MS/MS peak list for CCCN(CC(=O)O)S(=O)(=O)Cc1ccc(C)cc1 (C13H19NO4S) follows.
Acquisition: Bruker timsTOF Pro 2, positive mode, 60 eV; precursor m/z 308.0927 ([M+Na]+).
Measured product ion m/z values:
DOMINANT (above 30% of base peak): 79.0543 [C6H7+] / 105.0712 [C8H9+]. INTERMEDIATE (5-30%): 77.0369 / 77.0395 [C6H5+] / 103.0554 [C8H7+]. MINOR (below 5%): 107.0502.
Ion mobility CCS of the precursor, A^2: 171.3
